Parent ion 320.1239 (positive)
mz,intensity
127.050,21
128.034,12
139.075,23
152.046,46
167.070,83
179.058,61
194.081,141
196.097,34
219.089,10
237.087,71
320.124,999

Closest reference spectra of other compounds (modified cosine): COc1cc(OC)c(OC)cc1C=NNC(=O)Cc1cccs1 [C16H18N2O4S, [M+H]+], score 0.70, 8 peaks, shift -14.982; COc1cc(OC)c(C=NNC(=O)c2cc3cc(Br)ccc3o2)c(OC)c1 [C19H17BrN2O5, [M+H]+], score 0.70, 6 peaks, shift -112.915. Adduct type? [M+H]+. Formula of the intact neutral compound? C15H17N3O5. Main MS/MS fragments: 237.087 C11H13N2O4+; 194.081 C10H12NO3+; 167.070 C9H11O3+. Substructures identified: amide, methoxy, benzene ring. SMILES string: COc1cc(OC)c(OC)cc1C=NNC(=O)c1cc(C)on1. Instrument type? Orbitrap ID-X. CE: 20% (normalized).
